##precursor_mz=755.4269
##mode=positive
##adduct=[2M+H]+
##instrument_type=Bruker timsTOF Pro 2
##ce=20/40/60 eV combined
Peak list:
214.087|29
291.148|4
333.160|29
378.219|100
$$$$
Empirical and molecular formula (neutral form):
C23H27N3O2
What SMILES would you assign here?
c1nc(CCCC(=O)Nc2cc(C)cc(CN(C)C)c2)oc1-c1ccccc1
Substance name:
N-{3-[(dimethylamino)methyl]-5-methylphenyl}-4-(5-phenyl-1,3-oxazol-2-yl)butanamide
